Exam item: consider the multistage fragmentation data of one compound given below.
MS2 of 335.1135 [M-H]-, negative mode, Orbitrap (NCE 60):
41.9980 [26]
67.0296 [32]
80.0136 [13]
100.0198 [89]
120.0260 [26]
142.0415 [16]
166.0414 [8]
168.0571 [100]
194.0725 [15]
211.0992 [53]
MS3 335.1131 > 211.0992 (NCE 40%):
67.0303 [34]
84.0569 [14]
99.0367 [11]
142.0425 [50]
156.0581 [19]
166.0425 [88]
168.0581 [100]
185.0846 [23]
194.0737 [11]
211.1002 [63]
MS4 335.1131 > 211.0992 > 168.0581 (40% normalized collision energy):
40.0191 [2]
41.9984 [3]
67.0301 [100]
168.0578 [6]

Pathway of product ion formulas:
C13H15F4N4O2- -(CH4F4O2)-> C12H11N4-
formula: C13H16F4N4O2
smiles: Cc1nc(N2CCN(C(=O)CCC(F)(F)F)CC2)[nH]c(=O)c1F
